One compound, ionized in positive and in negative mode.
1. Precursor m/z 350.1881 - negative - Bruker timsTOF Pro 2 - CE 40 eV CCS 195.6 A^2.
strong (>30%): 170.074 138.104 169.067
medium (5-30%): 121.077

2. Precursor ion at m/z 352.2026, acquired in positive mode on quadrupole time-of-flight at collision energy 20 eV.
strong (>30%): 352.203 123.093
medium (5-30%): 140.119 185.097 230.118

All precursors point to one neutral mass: 351.1954 from 350.1881 as [M-H]-, 351.1953 from 352.2026 as [M+H]+.
- Chemical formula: C21H25N3O2
- Assign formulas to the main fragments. from the [M-H]- precursor, 169.067 C12H9O-; 138.104 C7H12N3-; 121.077 C7H9N2-
- What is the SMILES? COc1ccc2cc(C(C)C(=O)NC(c3ncc[nH]3)C(C)C)ccc2c1
